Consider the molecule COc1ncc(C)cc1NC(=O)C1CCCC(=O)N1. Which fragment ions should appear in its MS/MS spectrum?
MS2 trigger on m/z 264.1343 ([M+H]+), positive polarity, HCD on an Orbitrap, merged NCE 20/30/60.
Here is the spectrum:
MZ  Rel. Int.  annotation
55.0176  0.50  C3H3O+
55.0540  0.04  C4H7+
70.0648  0.18  C4H8N+
98.0598  0.82  C5H8NO+
124.0628  0.52  C6H8N2O+
139.0865  1.00  C7H11N2O+
232.1083  0.20  C12H14N3O2+
264.1345  0.21  C13H18N3O3+
